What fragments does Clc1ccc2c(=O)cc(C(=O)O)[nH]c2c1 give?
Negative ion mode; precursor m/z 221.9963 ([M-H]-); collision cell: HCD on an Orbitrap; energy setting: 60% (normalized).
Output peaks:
strong (>30%): 142.0294
medium (5-30%): 114.0345 178.0059
